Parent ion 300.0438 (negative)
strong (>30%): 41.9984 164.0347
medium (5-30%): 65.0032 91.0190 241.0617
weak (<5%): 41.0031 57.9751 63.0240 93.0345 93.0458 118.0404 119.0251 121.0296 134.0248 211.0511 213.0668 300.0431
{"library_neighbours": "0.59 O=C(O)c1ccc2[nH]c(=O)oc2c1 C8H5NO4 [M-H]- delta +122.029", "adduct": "[M-H]-", "candidate_formulas": "C14H11N3O3S (-3.4 ppm), C8H16ClN3O5S (+3.8 ppm), C14H8FN3O4 (+4.0 ppm); 25 CHNOPSFCl formulas within 5 ppm", "formula": "C14H11N3O3S", "groups": "amide, benzene ring, pyridine", "smiles": "O=C(NC(=S)Nc1cccnc1)c1ccc2c(c1)OCO2", "instrument": "Orbitrap ID-X, MSn scans merged into one pseudo-MS2", "collision_energy": "stepped or merged NCE 15/20/40/60"}
